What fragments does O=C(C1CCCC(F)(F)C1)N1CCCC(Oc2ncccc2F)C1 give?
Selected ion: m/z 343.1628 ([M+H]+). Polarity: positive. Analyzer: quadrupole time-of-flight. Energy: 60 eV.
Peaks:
strong (>30%): 84.080 [C5H10N+] 99.060 [C6H8F+]
medium (5-30%): 79.054 [C6H7+]
weak (<5%): 77.038 [C6H5+] 119.067 [C6H9F2+]
CCS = 176.2
